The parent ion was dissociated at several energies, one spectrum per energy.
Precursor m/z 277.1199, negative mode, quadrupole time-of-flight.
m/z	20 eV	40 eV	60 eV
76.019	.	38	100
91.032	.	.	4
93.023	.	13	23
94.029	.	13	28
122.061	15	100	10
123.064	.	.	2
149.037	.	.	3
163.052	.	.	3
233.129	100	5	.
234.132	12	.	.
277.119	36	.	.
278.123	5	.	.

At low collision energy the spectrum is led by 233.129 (C13H17N2O2-); at high energy, 76.019 (C5H2N-) takes over.
Adduct: [M-H]-
Fragments: 233.129 C13H17N2O2-; 122.061 C7H8NO-; 94.029 C5H4NO-; 93.023 C5H3NO-; 76.019 C5H2N-
Formula: C14H18N2O4
Smiles: CCOc1ccc(C(=O)N2CCCC(C(=O)O)C2)cn1
